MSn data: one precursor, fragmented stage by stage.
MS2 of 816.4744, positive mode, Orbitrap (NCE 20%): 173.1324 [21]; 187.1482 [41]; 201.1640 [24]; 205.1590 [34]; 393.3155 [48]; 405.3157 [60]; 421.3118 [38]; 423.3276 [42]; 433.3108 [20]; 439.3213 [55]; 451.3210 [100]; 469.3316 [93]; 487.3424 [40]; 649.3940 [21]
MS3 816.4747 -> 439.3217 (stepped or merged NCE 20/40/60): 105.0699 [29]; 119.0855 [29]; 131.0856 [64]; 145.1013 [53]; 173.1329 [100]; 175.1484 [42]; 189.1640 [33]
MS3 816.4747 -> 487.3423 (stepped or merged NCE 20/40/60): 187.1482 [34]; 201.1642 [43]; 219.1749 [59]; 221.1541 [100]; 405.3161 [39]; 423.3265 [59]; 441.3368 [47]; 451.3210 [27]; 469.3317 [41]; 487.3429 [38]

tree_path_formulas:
C41H70NO15+ -(C12H27NO12)-> C29H43O3+
C41H70NO15+ -(C11H23NO10)-> C30H47O5+
- How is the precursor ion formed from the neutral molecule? [M+NH4]+
- Molecular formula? C41H66O15
- Molecular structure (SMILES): CC1(CO)CCC2(C(=O)OC3OC(CO)C(O)C(O)C3O)CCC3(C)C(=CCC4C5(C)CC(O)C(OC6OCC(O)C(O)C6O)C(C)(CO)C5CCC43C)C2C1
